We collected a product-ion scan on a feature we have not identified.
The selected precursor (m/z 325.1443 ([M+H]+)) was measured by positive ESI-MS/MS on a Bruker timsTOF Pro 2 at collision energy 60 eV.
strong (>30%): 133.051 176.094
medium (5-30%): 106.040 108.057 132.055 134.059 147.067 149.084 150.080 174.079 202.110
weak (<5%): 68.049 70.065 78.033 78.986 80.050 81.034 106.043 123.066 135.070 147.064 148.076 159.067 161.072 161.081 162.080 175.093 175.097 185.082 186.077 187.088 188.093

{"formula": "C13H20N6O2S", "smiles": "N1(CCS(C)(=O)=O)CCN(c2ncnc3c2cnn3C)CC1"}
